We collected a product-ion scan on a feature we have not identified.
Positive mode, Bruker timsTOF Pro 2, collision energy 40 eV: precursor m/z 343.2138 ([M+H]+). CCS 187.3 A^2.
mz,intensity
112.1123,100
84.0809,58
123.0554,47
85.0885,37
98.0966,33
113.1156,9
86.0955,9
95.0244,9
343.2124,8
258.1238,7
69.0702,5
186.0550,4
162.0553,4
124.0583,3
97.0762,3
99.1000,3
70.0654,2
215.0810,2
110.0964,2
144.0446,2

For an [M+H]+ ion, the uncharged species has mass 343.2138 - 1.0073 = 342.2065 Da.
Formula: C19H26N4O2, +2.8 ppm, RDBE 9 (one of 33 candidates at 10 ppm).
Product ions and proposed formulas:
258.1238 C14H16N3O2+, loss of C5H11N
186.0550 C11H8NO2+, loss of C8H19N3
123.0554 C6H7N2O+, loss of C13H20N2O
112.1123 C7H14N+, loss of C12H13N3O2
98.0966 C6H12N+, loss of C13H15N3O2
95.0244 C4H3N2O+, loss of C15H24N2O
85.0885 C5H11N+, loss of C14H16N3O2
84.0809 C5H10N+, loss of C14H17N3O2
69.0702 C5H9+, loss of C14H18N4O2
Result: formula C19H26N4O2, SMILES CCn1cc(C(=O)Nc2ccc(OCCN3CCC(C)C3)cc2)cn1
